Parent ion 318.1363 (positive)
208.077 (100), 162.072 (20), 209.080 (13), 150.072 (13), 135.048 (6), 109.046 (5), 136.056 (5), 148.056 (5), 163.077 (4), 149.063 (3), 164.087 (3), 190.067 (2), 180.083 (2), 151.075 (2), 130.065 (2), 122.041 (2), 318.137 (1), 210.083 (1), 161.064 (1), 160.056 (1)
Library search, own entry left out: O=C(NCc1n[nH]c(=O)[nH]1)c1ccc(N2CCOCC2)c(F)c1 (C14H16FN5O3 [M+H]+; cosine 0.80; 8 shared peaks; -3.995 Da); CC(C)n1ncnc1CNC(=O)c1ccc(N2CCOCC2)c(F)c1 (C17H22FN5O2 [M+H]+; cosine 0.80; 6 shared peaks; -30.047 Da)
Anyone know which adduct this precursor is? [M+H]+
Neutral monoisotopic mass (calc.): 317.1288
Which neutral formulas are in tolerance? C15H16FN5O2 (+0.7 ppm), C10H25ClN3O4P (+6.0 ppm), C8H21F2N7S2 (+7.0 ppm), C15H21F2NO2S (+9.2 ppm), C12H20FN5O2S (-9.9 ppm); 40 CHNOPSFCl formulas within 10 ppm
What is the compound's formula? C15H16FN5O2
Determine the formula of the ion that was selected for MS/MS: C15H17FN5O2+
Fragment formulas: 208.077 C11H11FNO2+; 162.072 C10H9FN+; 150.072 C9H9FN+; 135.048 C8H6FN+; 109.046 C7H6F+
Key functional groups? carboxylic acid; aniline nitrogen; benzene ring; aryl fluoride
Annotated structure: O=C(O)C1Cc2cc(F)ccc2N(Cc2nnnn2C2CC2)C1
Instrument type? Bruker timsTOF Pro 2
Energy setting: 20/40/60 eV combined
Collision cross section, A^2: 168.4
